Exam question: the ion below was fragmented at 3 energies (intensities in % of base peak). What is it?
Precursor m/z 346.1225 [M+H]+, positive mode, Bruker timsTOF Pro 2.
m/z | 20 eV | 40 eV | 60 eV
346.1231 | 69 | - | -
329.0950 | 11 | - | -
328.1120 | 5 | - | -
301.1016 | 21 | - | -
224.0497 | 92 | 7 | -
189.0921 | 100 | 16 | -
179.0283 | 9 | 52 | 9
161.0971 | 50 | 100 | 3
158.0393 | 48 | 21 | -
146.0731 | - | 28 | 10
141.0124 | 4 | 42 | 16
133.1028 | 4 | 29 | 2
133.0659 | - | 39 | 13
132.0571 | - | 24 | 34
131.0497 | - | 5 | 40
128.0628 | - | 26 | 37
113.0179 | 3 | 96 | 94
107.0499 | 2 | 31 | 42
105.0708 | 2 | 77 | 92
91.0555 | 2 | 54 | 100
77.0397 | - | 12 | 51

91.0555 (C7H7+) becomes the base peak at high energy, while 189.0921 (C12H13O2+) holds that role at low energy.
fragments	329.0950 C17H17N2O3S+, 301.1016 C16H17N2O2S+, 189.0921 C12H13O2+, 179.0283 C8H7N2OS+, 161.0971 C11H13O+, 158.0393 C5H8N3OS+, 141.0124 C5H5N2OS+, 133.1028 C10H13+
formula	C17H19N3O3S
smiles	CC1CC1c1ccc(C2CC2C(=O)Nc2nc(CC(N)=O)cs2)o1
